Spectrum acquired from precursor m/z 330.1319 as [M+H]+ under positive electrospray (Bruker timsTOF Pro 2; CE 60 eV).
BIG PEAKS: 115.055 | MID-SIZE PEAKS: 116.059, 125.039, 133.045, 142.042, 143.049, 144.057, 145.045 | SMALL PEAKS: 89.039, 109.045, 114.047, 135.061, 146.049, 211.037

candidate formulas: C12H28NO3PS2 (-0.6 ppm), C19H20FNOS (-1.0 ppm), C16H18F3NO3 (+2.3 ppm); 50 CHNOPSFCl formulas within 10 ppm
formula: C16H18F3NO3
rdbe: 7
groups: amide; benzene ring; trifluoromethyl
smiles: C1C(C(=O)NCC2CCOC2)C1c1ccccc1OC(F)(F)F
